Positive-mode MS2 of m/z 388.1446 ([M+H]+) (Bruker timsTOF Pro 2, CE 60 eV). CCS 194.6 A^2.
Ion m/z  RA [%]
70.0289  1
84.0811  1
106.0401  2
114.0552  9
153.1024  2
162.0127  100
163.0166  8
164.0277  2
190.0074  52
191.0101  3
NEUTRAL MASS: 387.1365
PRECURSOR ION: C18H22N5O3S+
FRAGMENTS: 190.0074 C8H4N3OS+, 162.0127 C7H4N3S+, 114.0552 C5H8NO2+
FORMULA: C18H21N5O3S
RDBE: 11
GROUPS: amide; piperidine; morpholine; thiazole; pyrimidine
SMILES: O=C(C1CCCCN1C(=O)c1cnc(-c2ncccn2)s1)N1CCOCC1
